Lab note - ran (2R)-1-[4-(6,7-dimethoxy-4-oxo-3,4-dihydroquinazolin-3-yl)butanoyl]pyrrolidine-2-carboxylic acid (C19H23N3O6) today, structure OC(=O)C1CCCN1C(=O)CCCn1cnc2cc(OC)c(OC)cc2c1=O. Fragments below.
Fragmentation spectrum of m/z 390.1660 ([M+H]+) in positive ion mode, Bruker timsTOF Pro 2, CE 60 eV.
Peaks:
68.050:2[C4H6N+] 69.034:4[C4H5O+] 70.065:82[C4H8N+] 114.055:82[C5H8NO2+] 116.071:14[C5H10NO2+] 138.092:6[C8H12NO+] 184.098:100[C9H14NO3+] 189.066:23[C10H9N2O2+] 190.057:10 206.069:2 207.077:10[C10H11N2O3+] 219.077:9[C11H11N2O3+] 247.108:7[C13H15N2O3+]
